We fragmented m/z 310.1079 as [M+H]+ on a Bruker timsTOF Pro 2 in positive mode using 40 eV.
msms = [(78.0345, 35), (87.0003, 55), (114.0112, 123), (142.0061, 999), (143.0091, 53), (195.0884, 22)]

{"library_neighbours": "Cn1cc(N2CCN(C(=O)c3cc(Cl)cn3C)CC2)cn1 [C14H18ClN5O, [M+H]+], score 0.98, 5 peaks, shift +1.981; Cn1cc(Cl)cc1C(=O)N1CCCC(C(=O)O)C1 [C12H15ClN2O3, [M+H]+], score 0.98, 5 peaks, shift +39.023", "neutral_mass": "309.0993", "formula": "C13H16ClN5O2", "fragments": "142.0061 C6H5ClNO+, 114.0112 C5H5ClN+, 78.0345 C5H4N+", "groups": "amide; alcohol; pyrrolidine; aryl chloride", "smiles": "Cn1cc(Cl)cc1C(=O)N1CCC(O)(Cn2ccnn2)C1", "name": "1-(4-chloro-1-methyl-1H-pyrrole-2-carbonyl)-3-[(1H-1,2,3-triazol-1-yl)methyl]pyrrolidin-3-ol"}
